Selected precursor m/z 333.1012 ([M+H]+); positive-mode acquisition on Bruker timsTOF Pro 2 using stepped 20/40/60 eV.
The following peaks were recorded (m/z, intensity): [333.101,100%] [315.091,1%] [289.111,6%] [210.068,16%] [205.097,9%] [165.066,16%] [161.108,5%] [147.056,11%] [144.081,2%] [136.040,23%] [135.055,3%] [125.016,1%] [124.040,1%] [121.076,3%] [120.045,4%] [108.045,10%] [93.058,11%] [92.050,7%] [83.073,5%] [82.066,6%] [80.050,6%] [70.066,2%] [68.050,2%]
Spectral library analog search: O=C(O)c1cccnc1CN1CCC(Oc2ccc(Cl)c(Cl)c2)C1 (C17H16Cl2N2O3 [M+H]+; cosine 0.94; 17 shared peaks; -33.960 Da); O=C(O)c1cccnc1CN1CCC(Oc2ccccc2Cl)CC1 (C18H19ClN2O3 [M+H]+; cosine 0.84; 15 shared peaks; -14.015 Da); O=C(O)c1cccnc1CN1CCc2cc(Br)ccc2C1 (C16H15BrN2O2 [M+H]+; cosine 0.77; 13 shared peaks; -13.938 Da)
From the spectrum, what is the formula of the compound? C17H17ClN2O3
Fragment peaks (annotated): 210.068 C11H13ClNO+, 165.066 C8H9N2O2+, 136.040 C7H6NO2+
Structure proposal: O=C(O)c1cccnc1CN1CCC(Oc2ccccc2Cl)C1
